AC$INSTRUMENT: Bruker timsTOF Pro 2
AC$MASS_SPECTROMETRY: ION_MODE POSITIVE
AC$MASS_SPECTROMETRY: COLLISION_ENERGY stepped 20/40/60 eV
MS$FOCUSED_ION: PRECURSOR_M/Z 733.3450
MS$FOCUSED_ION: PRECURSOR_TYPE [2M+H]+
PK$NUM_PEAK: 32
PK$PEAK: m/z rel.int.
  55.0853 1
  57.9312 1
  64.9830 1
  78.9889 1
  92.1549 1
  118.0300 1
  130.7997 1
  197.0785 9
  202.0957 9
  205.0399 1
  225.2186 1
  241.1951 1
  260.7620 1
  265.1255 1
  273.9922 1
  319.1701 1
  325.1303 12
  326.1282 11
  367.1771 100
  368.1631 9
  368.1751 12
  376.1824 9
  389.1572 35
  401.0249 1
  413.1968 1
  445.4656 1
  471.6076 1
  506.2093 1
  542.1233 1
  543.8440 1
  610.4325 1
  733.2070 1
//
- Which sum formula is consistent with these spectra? C20H22N4O3
- Interpreted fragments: 367.1771 C20H23N4O3+; 325.1303 C17H17N4O3+; 202.0957 C11H12N3O+
- Write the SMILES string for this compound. Cc1nc2c(cnn2C(C)C)cc1C(=O)NCC(C(=O)O)c1ccccc1
- Name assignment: 3-{[6-methyl-1-(propan-2-yl)-1H-pyrazolo[3,4-b]pyridin-5-yl]formamido}-2-phenylpropanoic acid
